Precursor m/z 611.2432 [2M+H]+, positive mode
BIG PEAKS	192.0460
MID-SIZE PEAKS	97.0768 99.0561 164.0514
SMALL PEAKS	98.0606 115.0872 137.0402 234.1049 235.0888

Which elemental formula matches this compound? C15H16FN3O3. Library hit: 1-(7-fluoro-4-methoxy-1H-indole-2-carbonyl)-1,4-diazepan-5-one. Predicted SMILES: C1CC(=O)NCCN1C(=O)c1cc2c(OC)ccc(F)c2[nH]1. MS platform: Bruker timsTOF Pro 2. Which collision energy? 60 eV. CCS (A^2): 222.7.
